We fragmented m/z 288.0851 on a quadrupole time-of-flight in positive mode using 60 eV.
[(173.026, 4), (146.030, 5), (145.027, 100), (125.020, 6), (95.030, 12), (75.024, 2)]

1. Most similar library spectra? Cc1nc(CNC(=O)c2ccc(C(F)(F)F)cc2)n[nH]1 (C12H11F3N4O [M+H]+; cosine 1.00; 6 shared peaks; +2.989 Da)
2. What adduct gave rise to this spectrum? [M+H]+
3. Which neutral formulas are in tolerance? C13H12F3NO3 (+3.1 ppm), C9H11F2N7S (+4.7 ppm), C11H17N3O2S2 (+5.6 ppm), C8H15F2N3O4S (+9.4 ppm); 40 CHNOPSFCl formulas within 10 ppm
4. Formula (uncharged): C13H12F3NO3
5. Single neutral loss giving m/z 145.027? C6H9NO3
6. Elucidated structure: C=CCN(CC(=O)O)C(=O)c1cccc(C(F)(F)F)c1
7. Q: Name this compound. 2-[N-(prop-2-en-1-yl)-1-[3-(trifluoromethyl)phenyl]formamido]acetic acid
